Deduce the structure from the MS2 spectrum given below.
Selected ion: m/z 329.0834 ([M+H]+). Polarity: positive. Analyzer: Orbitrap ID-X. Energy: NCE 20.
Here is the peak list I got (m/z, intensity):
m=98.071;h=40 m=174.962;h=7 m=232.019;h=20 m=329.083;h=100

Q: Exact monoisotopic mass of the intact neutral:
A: 328.0761
Q: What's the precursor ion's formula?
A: C13H18ClN4O2S+
Q: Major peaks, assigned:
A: 232.019 C9H11ClNO2S+, 174.962 C6H4ClO2S+, 98.071 C4H8N3+
Q: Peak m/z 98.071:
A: C4H8N3+
Q: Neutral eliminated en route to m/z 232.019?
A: C4H7N3
Q: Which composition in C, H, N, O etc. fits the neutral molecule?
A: C13H17ClN4O2S
Q: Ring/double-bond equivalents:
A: 7
Q: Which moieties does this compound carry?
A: sulfonamide, benzene ring, aryl chloride
Q: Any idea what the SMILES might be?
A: Cc1nc(C)n(C(C)CNS(=O)(=O)c2ccc(Cl)cc2)n1
